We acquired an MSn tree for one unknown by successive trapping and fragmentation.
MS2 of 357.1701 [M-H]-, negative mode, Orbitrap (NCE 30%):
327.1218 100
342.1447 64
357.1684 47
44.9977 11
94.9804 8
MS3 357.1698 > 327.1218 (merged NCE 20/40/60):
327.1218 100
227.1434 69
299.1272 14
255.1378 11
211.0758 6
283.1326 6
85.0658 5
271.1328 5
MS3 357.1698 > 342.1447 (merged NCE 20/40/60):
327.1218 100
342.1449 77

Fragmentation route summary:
C21H25O5- -(C2H6)-> C19H19O5-
C21H25O5- -(CH3)-> C20H22O5-
Formula	C21H26O5
Np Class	Shikimates and Phenylpropanoids / Diarylheptanoids / Biaryl type diarylheptanoids
Name	Myricanol
Smiles	COc1c2cc(c(O)c1OC)CCCCC(O)CCc1ccc(O)c-2c1
